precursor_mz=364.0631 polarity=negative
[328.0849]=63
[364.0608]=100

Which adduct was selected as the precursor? [M+Cl]-. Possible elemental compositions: C13H17FN3O4P (-1.1 ppm), C14H19NO6S (+1.2 ppm), C14H17ClFN3O3 (-1.7 ppm), C15H21ClNO3P (-3.2 ppm), C10H18F2N3O5P (-4.6 ppm); 30 CHNOPSFCl formulas within 5 ppm. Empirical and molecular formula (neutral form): C14H19NO6S. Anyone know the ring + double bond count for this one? 6. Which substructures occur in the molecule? amide, sulfone, methoxy, benzene ring. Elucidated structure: COc1cc(C(=O)NC2CCS(=O)(=O)C2)cc(OC)c1OC. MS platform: Orbitrap ID-X. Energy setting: NCE 15.
